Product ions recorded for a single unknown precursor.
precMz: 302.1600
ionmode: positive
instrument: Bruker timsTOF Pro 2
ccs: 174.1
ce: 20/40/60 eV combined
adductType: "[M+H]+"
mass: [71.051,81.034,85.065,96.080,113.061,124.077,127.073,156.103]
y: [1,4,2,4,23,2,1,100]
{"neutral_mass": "301.1539", "precursor_ion": "C15H20N5O2+", "fragments": "156.103 C8H14NO2+; 113.061 C6H9O2+; 96.080 C6H10N+; 81.034 C5H5O+", "formula": "C15H19N5O2", "rdbe": "9", "groups": "ester; methoxy; tertiary amine; benzene ring; piperidine", "smiles": "COC(=O)C1CCN(Cc2nnnn2-c2ccccc2)CC1", "name": "methyl 1-[(1-phenyl-1H-1,2,3,4-tetrazol-5-yl)methyl]piperidine-4-carboxylate"}
